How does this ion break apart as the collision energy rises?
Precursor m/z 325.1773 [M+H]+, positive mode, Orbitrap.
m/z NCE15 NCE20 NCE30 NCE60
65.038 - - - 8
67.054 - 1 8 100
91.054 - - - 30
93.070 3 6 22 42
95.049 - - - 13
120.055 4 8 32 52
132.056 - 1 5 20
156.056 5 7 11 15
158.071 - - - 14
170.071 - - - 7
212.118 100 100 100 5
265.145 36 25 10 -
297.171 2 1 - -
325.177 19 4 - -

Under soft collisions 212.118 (C13H14N3+) leads; under hard collisions 67.054 (C5H7+) leads.
{"formula": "C17H20N6O", "smiles": "COCc1cn(C2CC3CCC(C2)N3c2ncccc2C#N)nn1"}
